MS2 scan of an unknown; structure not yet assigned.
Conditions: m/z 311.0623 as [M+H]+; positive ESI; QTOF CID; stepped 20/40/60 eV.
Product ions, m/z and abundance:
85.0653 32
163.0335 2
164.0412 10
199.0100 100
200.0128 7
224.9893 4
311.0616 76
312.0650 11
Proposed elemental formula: C14H15ClN2O2S
Q: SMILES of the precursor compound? Cc1ccc(Cl)c2sc(NC(=O)C3OCCC3C)nc12
